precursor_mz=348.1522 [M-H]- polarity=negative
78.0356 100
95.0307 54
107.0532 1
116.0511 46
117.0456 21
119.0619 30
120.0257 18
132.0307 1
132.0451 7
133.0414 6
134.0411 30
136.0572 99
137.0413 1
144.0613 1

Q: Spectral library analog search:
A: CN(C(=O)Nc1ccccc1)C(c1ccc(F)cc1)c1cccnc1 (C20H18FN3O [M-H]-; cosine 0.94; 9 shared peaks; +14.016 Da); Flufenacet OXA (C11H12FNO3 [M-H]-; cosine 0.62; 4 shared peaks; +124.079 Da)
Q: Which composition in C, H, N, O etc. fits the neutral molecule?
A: C21H20FN3O
Q: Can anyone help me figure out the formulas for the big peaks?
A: 136.0572 C8H7FN-; 134.0411 C8H5FN-; 132.0451 C8H6NO-; 119.0619 C7H7N2-; 117.0456 C7H5N2-; 116.0511 C8H6N-; 95.0307 C6H4F-
Q: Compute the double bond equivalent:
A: 13
Q: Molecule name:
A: 3-[(4-fluorophenyl)(pyridin-3-yl)methyl]-3-methyl-1-(2-methylphenyl)urea
Q: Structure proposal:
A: Cc1ccccc1NC(=O)N(C)C(c1ccc(F)cc1)c1cccnc1
Q: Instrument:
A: Bruker timsTOF Pro 2
Q: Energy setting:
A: 40 eV
Q: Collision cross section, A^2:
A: 187.2
